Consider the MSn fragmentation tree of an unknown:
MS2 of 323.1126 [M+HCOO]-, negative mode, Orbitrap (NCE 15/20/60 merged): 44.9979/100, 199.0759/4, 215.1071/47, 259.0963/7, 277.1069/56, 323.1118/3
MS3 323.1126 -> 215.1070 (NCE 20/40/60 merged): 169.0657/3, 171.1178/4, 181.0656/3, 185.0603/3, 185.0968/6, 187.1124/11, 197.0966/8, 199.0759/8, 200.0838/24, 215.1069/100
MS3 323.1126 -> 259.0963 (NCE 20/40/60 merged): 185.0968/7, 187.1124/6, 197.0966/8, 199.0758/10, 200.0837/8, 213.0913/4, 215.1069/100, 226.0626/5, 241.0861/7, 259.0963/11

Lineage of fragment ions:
C16H19O7- -(C2H4O5)-> C14H15O2-
C16H19O7- -(CH4O3)-> C15H15O4-
- So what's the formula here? C15H18O5
- Chemical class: Lactones / Gamma butyrolactones
- Which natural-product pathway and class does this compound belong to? Terpenoids > Sesquiterpenoids > Guaiane sesquiterpenoids
- Which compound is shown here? 11beta,13-Dihydrolactucin
- Deduced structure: CC1=C2C(=O)C=C(CO)C2C2OC(=O)C(C)C2C(O)C1
